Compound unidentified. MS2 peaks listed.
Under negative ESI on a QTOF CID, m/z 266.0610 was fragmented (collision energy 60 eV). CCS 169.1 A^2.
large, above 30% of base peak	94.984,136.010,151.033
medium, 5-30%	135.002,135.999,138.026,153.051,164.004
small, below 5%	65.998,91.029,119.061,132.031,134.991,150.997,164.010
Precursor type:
[M-H]-
Provide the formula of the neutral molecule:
C11H13N3O3S
Assigned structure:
Cc1nn(C)c2sc(C(=O)NC(C)C(=O)O)cc12
